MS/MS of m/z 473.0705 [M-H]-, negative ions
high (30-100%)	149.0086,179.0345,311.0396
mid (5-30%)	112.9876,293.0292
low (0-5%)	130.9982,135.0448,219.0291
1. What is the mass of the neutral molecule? 474.0798
2. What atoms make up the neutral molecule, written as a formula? C22H18O12
3. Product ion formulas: 311.0396 C13H11O9-, 293.0292 C13H9O8-, 179.0345 C9H7O4-, 149.0086 C4H5O6-, 112.9876 C4HO4-
4. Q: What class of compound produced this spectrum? Carboxylic acids and derivatives / Tetracarboxylic acids and derivatives
5. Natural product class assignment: Shikimates and Phenylpropanoids / Phenylpropanoids (C6-C3) / Cinnamic acids and derivatives
6. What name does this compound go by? Chicoric acid
7. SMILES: O=C(C=Cc1ccc(O)c(O)c1)OC(C(=O)O)C(OC(=O)C=Cc1ccc(O)c(O)c1)C(=O)O
8. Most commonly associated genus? Echinacea
9. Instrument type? Orbitrap ID-X
10. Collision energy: NCE 20%
